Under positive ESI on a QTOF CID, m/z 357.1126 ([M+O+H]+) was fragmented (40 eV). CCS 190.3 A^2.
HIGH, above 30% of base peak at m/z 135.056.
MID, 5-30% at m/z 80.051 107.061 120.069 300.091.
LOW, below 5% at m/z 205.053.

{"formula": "C18H17ClN4O", "precursor_ion": "C18H18ClN4O2+", "groups": "amide; benzene ring; pyridine; indole; aryl chloride", "smiles": "CNc1ccc(C(=O)N2CCn3c(cc4c(Cl)cccc43)C2)cn1"}
